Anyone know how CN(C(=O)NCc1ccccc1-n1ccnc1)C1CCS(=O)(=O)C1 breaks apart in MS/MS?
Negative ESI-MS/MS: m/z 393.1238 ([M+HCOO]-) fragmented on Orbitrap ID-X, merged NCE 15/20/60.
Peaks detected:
347.118 : 9 (C16H19N4O3S-) / 229.109 : 100 (C12H13N4O-) / 143.061 : 47 / 92.050 : 4 (C6H6N-) / 67.030 : 56 (C3H3N2-) / 63.962 : 3 (O2S-) / 50.003 : 5 (C3N-) / 44.998 : 15
